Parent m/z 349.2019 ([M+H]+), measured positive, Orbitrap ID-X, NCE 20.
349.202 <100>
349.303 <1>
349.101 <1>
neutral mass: 348.1950
formula: C21H24N4O
